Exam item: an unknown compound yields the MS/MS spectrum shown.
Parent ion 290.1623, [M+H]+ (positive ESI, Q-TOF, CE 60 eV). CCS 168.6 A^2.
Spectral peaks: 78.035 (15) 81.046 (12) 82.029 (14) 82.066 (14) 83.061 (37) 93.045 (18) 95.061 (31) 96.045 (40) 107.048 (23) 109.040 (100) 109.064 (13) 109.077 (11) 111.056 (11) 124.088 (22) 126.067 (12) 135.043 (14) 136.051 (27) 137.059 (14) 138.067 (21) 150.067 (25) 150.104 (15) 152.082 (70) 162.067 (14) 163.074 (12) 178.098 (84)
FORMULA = C14H19N5O2
SMILES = C1CN(c2nccc(OC)n2)CCN1Cc1cc(C)on1
